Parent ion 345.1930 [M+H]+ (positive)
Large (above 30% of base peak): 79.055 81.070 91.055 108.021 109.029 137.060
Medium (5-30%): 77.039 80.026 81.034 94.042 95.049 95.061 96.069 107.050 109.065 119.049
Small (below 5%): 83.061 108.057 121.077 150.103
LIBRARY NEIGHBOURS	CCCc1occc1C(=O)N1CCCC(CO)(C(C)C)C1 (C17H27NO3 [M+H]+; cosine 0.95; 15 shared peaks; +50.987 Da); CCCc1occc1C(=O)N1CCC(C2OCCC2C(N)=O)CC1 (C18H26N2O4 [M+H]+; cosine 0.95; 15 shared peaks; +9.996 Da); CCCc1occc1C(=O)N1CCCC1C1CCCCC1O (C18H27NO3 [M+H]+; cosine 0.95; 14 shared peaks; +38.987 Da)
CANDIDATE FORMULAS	C12H30Cl2N6O (-0.3 ppm), C18H24N4O3 (+2.6 ppm), C14H28F3N2O2P (+4.9 ppm); 42 CHNOPSFCl formulas within 10 ppm
FORMULA	C18H24N4O3
FRAGMENTS	137.060 C8H9O2+, 109.029 C6H5O2+, 91.055 C7H7+
RDBE	9
GROUPS	amide, lactam, furan, pyrazole
SMILES	Cn1nccc1C1C(NC(=O)c2ccoc2CCC)CCC(=O)N1C
INSTRUMENT	Bruker timsTOF Pro 2
COLLISION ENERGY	60 eV
CCS	184.7
